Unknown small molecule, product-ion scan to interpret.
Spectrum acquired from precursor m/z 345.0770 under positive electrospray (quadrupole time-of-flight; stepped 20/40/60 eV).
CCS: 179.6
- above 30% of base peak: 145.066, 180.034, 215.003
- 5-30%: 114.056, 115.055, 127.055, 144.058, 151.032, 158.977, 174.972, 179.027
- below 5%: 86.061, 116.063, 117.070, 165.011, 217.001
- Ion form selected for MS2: [M+H]+
- Monoisotopic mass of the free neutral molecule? 344.0694
- Looking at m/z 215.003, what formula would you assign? C10H9Cl2O+
- Best-fit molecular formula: C15H18Cl2N2O3
- Please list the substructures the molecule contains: amide; benzene ring; aryl chloride
- Which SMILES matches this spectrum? CC(=O)NC(C)C(=O)NC1CCCOc2c1ccc(Cl)c2Cl
